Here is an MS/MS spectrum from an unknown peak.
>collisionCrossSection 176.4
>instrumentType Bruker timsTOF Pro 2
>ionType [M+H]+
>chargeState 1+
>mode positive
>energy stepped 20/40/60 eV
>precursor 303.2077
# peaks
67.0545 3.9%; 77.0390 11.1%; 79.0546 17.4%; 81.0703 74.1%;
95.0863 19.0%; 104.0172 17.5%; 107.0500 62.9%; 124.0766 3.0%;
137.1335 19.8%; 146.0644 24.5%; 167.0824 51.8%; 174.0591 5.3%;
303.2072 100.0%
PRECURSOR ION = C18H27N2O2+
FORMULA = C18H26N2O2
RDBE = 7
SMILES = CC1(C)C2CCC1(C)C(NC(=O)NCc1cccc(O)c1)C2
NAME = 1-[(3-hydroxyphenyl)methyl]-3-{1,7,7-trimethylbicyclo[2.2.1]heptan-2-yl}urea
